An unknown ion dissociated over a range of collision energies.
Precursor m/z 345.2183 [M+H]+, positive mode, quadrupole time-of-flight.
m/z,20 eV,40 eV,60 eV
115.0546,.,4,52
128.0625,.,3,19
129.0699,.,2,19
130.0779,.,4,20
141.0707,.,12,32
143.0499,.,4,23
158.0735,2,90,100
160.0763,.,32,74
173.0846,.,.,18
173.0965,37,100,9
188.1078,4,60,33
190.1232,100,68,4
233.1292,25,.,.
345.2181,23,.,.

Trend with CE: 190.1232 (C12H16NO+) dominant early, 158.0735 (C11H10O+) dominant late.
- Label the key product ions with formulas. 233.1292 C13H17N2O2+, 190.1232 C12H16NO+, 188.1078 C12H14NO+, 173.0965 C12H13O+, 173.0846 C11H11NO+, 160.0763 C10H10NO+, 158.0735 C11H10O+, 143.0499 C10H7O+
- Identify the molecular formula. C20H28N2O3
- Structure, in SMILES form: CCC1CC(NC(=O)N2Cc3ccc(OC)cc3C3(CC3)C2)CCO1
